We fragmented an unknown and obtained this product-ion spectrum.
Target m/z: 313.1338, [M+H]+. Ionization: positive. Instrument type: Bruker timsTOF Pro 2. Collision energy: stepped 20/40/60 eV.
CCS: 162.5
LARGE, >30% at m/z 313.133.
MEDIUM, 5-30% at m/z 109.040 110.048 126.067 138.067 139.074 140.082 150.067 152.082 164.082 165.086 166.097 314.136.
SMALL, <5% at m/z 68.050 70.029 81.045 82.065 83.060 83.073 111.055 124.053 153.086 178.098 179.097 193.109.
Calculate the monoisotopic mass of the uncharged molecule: 312.1256
Peak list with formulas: 166.097 C8H12N3O+; 152.082 C7H10N3O+; 138.067 C6H8N3O+; 126.067 C5H8N3O+; 109.040 C5H5N2O+
Which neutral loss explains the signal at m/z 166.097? C5H9NO2S
Determine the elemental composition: C13H20N4O3S
How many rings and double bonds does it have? 6
Canonical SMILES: COc1ccnc(N2CCCN(S(=O)(=O)C3CC3)CC2)n1
